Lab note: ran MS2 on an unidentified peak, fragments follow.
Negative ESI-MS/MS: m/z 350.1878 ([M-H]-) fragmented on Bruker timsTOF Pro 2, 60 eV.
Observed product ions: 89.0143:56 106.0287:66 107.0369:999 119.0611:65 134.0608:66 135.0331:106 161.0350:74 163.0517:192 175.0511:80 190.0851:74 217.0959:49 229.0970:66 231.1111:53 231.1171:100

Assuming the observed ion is [M-H]-, M is 350.1878 + 1.0073 = 351.1951 Da.
The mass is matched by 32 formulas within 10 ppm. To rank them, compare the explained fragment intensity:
C21H25N3O2 +1.1 ppm, 100%
C11H26FN9OS -4.1 ppm, 97%
C14H25N9S -0.8 ppm, 95%
C18H26FN3O3 -2.1 ppm, 95%
C18H29N3O2S -8.5 ppm, 95%
With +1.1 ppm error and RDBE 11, C21H25N3O2 fits the fragments better than the alternatives.
Observed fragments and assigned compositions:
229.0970 C13H13N2O2-, loss of C8H11N
190.0851 C11H12NO2-, loss of C10H12N2
175.0511 C9H7N2O2-, loss of C12H17N
163.0517 C8H7N2O2-, loss of C13H17N
161.0350 C8H5N2O2-, loss of C13H19N
135.0331 C7H5NO2-, loss of C14H19N2
134.0608 C8H8NO-, loss of C13H16N2O
107.0369 C6H5NO-, loss of C15H19N2O
106.0287 C6H4NO-, loss of C15H20N2O
Substructures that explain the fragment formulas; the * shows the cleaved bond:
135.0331 *C(=O)c1c[nH]c(=O)cc1C
107.0369 *c1c[nH]c(=O)cc1C
106.0287 *c1c[nH]c(=O)cc1C
Identified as Cc1cc(=O)[nH]cc1C(=O)N1CCC(CN2CCc3ccccc32)CC1 (molecular formula C21H25N3O2).
